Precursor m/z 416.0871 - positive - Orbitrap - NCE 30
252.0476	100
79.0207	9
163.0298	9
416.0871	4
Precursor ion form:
[M+H-H2O]+
Formula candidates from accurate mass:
C23H16FN3O3S (+1.7 ppm), C13H17F2N9O2S2 (-2.5 ppm), C26H12F5N (+3.2 ppm), C15H21ClN5O6P (-3.3 ppm); 132 CHNOPSFCl formulas within 5 ppm
Candidate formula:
C23H16FN3O3S
Structure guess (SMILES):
O=C(CSc1nnc(-c2cccc(F)c2)o1)Nc1ccccc1C(=O)c1ccccc1
